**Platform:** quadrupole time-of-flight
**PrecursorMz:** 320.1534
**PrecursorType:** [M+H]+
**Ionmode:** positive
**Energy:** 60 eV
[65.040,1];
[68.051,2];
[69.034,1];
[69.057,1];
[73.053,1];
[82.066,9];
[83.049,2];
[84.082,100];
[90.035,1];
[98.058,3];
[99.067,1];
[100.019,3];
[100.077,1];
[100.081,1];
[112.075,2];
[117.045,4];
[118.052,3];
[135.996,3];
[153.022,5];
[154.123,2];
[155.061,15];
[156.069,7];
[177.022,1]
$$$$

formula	C17H22ClN3O
smiles	CC(C)CC(=O)N1CCC(Nc2ccc(C#N)c(Cl)c2)CC1
name	2-chloro-4-{[1-(3-methylbutanoyl)piperidin-4-yl]amino}benzonitrile
